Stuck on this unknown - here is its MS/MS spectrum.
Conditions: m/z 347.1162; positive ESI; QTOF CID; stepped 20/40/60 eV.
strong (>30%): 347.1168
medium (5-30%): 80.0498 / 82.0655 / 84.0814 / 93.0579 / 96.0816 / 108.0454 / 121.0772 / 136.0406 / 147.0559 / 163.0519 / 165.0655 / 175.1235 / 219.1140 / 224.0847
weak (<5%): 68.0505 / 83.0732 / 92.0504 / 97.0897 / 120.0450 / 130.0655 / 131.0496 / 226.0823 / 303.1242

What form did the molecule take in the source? [M+H]+. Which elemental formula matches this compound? C18H19ClN2O3. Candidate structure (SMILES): C1CN(Cc2ncccc2C(=O)O)CCC1Oc1ccccc1Cl.
